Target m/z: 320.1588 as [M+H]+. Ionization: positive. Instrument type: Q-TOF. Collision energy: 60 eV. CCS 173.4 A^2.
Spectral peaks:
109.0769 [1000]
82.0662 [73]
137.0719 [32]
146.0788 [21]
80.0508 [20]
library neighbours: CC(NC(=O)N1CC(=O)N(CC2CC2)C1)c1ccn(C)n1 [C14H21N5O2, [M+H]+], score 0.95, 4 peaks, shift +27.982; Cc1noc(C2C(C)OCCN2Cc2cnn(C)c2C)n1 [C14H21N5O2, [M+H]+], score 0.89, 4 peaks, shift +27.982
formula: C14H20F3N3O2
fragments: 82.0662 C5H8N+
smiles: Cc1c(CC(=O)N2CCCC(O)(C(F)(F)F)CC2)cnn1C
